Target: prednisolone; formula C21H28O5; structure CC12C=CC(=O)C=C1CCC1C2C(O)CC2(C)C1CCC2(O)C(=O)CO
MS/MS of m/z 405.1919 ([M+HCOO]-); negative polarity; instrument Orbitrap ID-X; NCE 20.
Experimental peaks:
44.9976 8
327.1583 3 C20H23O4-
329.1744 100 C20H25O4-
341.1743 2 C21H25O4-
405.1918 3
